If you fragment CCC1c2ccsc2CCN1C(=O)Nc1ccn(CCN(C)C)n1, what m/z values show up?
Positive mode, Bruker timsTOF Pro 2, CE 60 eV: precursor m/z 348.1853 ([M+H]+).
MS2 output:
72.0818 100 C4H10N+
97.0112 22 C5H5S+
117.0704 17
111.0268 15 C6H7S+
123.0268 11 C7H7S+
151.0582 11 C9H11S+
115.0548 11
70.0662 11 C4H8N+
136.0341 9 C8H8S+
118.0782 8
91.0546 8
105.0699 8
135.0272 7 C8H7S+
149.0425 7 C9H9S+
134.0187 4 C8H6S+
77.0397 3
